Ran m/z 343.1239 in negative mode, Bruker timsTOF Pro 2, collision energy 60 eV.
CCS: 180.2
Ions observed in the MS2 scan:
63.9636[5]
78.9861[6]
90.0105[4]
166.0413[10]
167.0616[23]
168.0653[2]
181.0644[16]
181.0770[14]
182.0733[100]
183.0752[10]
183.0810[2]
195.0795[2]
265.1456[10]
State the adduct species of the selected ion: [M-H]-
Mass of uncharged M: 344.1307
Key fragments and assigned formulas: 265.1456 C16H17N4-, 182.0733 C11H8N3-, 181.0770 C12H9N2-, 167.0616 C11H7N2-, 166.0413 C10H4N3-
State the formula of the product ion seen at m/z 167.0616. C11H7N2-
Give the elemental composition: C17H20N4O2S
double_bond_equivalents: 10
SMILES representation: Cc1cccc2c(NC3CCCN(S(C)(=O)=O)C3)c(C#N)cnc12
